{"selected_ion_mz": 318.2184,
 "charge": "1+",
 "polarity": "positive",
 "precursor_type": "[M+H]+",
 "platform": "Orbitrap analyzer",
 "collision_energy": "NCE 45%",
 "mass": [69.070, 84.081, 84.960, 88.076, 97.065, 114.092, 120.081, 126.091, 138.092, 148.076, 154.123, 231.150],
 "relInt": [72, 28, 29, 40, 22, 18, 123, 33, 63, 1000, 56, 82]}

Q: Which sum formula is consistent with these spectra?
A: C18H27N3O2
Q: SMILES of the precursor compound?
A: CN(C)c1cccc(C(=O)NCC2(N3CCOCC3)CCC2)c1
